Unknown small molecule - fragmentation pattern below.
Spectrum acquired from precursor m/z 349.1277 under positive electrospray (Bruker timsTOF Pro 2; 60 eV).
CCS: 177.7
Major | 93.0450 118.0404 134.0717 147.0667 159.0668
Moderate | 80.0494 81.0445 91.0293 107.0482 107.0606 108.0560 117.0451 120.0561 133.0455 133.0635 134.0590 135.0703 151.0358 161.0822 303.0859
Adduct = [M+H]+
Formula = C17H15F3N4O
Smiles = FC(F)(F)c1cccc(C2CN(c3ncnc4[nH]ccc34)CCO2)c1
